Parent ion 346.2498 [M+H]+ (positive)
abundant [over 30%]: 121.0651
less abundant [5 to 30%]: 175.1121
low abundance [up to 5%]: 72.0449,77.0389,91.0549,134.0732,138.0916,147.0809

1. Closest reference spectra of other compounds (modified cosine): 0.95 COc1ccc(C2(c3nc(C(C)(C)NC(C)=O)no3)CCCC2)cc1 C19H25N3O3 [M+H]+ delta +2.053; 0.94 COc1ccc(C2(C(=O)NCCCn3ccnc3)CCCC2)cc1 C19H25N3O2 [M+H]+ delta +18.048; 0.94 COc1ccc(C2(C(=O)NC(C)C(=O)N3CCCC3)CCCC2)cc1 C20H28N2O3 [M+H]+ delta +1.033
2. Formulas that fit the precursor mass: C17H32FN3O3 (-0.7 ppm), C20H31N3O2 (+2.6 ppm), C15H31F4N3O (+6.4 ppm), C17H32F5N (-8.6 ppm), C25H31N (-9.1 ppm); 14 CHNOPSFCl formulas within 10 ppm
3. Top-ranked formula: C20H31N3O2
4. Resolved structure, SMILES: COc1ccc(C2(C(=O)NCCN3CCN(C)CC3)CCCC2)cc1
5. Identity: 1-(4-methoxyphenyl)-N-[2-(4-methylpiperazin-1-yl)ethyl]cyclopentane-1-carboxamide
6. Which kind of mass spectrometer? Bruker timsTOF Pro 2
7. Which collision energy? 60 eV
8. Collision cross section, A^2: 188.2
